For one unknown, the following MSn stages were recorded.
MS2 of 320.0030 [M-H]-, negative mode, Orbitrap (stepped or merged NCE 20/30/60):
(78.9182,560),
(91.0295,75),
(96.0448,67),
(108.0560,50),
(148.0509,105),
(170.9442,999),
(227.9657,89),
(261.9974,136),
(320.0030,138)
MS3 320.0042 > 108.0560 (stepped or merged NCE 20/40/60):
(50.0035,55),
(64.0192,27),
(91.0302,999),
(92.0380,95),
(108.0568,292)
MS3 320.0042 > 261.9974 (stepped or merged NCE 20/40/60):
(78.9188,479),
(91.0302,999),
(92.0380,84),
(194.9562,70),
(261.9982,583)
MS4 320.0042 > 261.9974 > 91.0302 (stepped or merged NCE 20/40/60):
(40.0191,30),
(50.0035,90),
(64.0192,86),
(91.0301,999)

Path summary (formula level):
C13H11BrN3O2- -(C8H5BrO2)-> C5H6N3-
C13H11BrN3O2- -(C2H2O2)-> C11H9BrN3- -(C6H6BrN)-> C5H3N2-
Formula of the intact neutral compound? C13H12BrN3O2
Predicted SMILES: O=C(COc1ccc(Br)cc1)NN=Cc1ccc[nH]1
Identify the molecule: 2-(4-bromophenoxy)-N'-(1H-pyrrol-2-ylmethylene)acetohydrazide
